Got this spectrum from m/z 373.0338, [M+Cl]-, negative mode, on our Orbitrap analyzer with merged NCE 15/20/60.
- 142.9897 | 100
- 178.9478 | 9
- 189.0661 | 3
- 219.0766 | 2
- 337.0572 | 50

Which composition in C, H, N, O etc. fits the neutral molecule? C13H14ClF3N2O3. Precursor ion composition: C13H14Cl2F3N2O3-. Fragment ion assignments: 337.0572 C13H13ClF3N2O3-. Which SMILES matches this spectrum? CCC(C)NC(=O)NC1(C(F)(F)F)Oc2ccc(Cl)cc2O1. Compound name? N-(sec-butyl)-N'-[5-chloro-2-(trifluoromethyl)-1,3-benzodioxol-2-yl]urea.
